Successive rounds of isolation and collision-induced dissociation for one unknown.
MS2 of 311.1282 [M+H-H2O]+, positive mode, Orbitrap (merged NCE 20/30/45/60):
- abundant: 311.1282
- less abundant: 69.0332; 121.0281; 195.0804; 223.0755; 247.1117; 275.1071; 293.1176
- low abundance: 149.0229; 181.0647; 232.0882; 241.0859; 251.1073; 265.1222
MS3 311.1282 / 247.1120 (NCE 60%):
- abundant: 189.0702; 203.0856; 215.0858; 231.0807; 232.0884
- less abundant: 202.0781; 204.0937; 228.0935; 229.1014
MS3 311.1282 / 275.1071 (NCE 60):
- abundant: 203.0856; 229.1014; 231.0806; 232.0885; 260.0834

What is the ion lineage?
C19H19O4+, minus CH4O3 gives C18H15O+
C19H19O4+, minus H4O2 gives C19H15O2+
Q: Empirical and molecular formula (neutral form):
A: C19H20O5
Q: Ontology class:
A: Tetralins
Q: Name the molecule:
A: Panglimycin C
Q: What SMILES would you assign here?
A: CC1CC(=O)C2=C(CCC3(O)C2C(=O)c2cccc(O)c2C3O)C1
